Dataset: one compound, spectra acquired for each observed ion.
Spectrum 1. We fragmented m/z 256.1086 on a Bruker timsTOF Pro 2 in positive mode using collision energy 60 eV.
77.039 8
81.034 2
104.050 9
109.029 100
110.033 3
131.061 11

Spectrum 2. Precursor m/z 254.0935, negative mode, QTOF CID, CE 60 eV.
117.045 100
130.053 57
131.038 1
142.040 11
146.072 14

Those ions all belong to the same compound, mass 255.1013 from 256.1086 as [M+H]+; 255.1008 from 254.0935 as [M-H]-.
FORMULA: C14H13N3O2
FRAGMENTS: from the [M+H]+ precursor, 131.061 C8H7N2+, 109.029 C6H5O2+, 104.050 C7H6N+, 77.039 C6H5+
SMILES: Cc1occc1C(=O)NCc1nc2ccccc2[nH]1
